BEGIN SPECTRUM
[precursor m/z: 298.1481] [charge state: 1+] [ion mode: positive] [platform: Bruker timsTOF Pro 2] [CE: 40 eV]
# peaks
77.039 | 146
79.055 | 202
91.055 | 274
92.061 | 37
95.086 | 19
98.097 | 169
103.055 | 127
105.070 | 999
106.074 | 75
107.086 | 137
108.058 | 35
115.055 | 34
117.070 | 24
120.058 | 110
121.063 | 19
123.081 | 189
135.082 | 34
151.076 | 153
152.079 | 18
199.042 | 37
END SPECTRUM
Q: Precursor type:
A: [M+H]+
Q: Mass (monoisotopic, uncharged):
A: 297.1399
Q: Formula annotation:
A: C15H23NO3S
Q: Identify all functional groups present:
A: methoxy, sulfonamide, benzene ring
Q: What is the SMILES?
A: COc1cc(C)c(C)cc1S(=O)(=O)N1CCCCCC1
